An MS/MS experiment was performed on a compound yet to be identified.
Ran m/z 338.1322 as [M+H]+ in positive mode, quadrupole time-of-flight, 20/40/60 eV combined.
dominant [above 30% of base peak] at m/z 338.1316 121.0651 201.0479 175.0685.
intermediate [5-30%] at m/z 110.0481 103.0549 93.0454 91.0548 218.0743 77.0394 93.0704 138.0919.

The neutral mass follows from [M+H]+ as 338.1322 - 1.0073 = 337.1249 Da.
Within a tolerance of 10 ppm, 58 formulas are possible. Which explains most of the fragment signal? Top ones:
C13H18F3N3O4 -0.1 ppm, 100%
C11H15N9O4 +0.7 ppm, 100%
C16H17F2N3O3 +3.3 ppm, 100%
Both C16H17F2N3O3 and C11H15N9O4 account for the product ions equally. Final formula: C16H17F2N3O3 (+3.3 ppm, RDBE 9).
Annotated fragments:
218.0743 C8H10F2N3O2+, loss of C8H8O
201.0479 C8H7F2N2O2+, loss of C8H11NO
175.0685 C7H9F2N2O+, loss of C9H9NO2
121.0651 C8H9O+, loss of C8H9F2N3O2
93.0704 C7H9+, loss of C9H9F2N3O3
Fragment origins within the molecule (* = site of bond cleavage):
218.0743 *N(*)C(=O)Nc1cccc(OCC(F)F)n1
201.0479 *C(=O)Nc1cccc(OCC(F)F)n1
175.0685 *Nc1cccc(OCC(F)F)n1
121.0651 *CCCC(*)c1ccco1
Annotated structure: N-[6-(2,2-difluoroethoxy)pyridin-2-yl]-2-(furan-2-yl)pyrrolidine-1-carboxamide (C16H17F2N3O3), O=C(Nc1cccc(OCC(F)F)n1)N1CCCC1c1ccco1
